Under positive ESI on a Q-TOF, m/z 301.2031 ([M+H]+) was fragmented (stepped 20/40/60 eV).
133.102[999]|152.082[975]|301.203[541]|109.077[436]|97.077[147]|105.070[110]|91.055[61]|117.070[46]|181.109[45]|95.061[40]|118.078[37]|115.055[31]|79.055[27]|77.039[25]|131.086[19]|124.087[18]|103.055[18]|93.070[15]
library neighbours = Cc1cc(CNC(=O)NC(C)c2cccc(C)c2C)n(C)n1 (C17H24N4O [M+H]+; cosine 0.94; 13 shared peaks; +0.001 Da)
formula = C17H24N4O
fragments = 152.082 C7H10N3O+; 133.102 C10H13+; 109.077 C6H9N2+; 105.070 C8H9+; 97.077 C5H9N2+
groups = urea, benzene ring, pyrazole
smiles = Cc1cc(C)c(CNC(=O)NCc2cc(C)nn2C)c(C)c1
